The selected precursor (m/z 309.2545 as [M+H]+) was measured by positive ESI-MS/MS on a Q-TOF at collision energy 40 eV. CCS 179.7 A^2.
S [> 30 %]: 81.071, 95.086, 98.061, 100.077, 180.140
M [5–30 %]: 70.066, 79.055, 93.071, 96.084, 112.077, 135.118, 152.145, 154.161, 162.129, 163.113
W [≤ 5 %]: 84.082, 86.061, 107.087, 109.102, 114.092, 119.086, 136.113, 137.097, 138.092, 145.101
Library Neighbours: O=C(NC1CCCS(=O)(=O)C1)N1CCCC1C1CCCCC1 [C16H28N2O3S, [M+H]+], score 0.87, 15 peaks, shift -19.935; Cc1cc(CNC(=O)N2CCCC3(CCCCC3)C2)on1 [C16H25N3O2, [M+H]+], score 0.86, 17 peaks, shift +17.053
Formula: C18H32N2O2
Fragments: 180.140 C11H18NO+, 154.161 C10H20N+, 135.118 C10H15+, 100.077 C5H10NO+, 98.061 C5H8NO+, 95.086 C7H11+, 81.071 C6H9+, 70.066 C4H8N+
Smiles: O=C(NCCC1CCCOC1)N1CCCC1CC1CCCC1
